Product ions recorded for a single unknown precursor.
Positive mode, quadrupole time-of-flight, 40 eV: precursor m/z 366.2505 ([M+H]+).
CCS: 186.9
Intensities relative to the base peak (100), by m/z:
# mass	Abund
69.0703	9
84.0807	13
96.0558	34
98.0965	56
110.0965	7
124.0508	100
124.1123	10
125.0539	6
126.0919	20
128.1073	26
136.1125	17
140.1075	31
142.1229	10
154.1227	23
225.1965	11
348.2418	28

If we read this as [M+H]+, the neutral should be 366.2505 - 1.0073 = 365.2432 Da.
Elemental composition C18H31N5O3 (+1.5 ppm, RDBE 6), picked from 17 formulas within 10 ppm.
Consistent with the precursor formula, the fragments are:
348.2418 C18H30N5O2+, loss of water (H2O)
154.1227 C9H16NO+, loss of C9H16N4O2
140.1075 C8H14NO+, loss of C10H18N4O2
128.1073 C7H14NO+, loss of C11H18N4O2
124.0508 C5H6N3O+, loss of C13H26N2O2
98.0965 C6H12N+, loss of C12H20N4O3
96.0558 C4H6N3+, loss of C14H26N2O3
Annotated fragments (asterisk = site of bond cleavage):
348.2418 *C(C)(CC)CN1CC2(C1)CN(C(=O)CCc1nnc[nH]1)CC(C)(C)O2
154.1227 *CC1(*)CN(CC(C)(O)CC)C1
140.1075 *C1(*)CN(CC(C)(O)CC)C1
128.1073 *CN(C*)CC(C)(O)CC
Taken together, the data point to CC(O)(CC)CN1CC2(C1)CN(C(=O)CCc1nnc[nH]1)CC(C)(C)O2 (C18H31N5O3).
